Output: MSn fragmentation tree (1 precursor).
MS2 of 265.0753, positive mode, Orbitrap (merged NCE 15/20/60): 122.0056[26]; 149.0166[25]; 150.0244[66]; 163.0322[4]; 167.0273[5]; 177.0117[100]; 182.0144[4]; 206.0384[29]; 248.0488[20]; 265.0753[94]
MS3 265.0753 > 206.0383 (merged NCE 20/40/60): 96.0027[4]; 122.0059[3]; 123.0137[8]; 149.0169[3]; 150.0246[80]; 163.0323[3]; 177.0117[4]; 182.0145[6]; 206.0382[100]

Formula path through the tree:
C11H13N4O2S+ -(C2H5NO)-> C9H8N3OS+
How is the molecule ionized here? [M+H]+. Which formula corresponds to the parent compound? C11H12N4O2S. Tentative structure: NC(=O)CCNC(=O)c1ccc2nc(N)sc2c1.
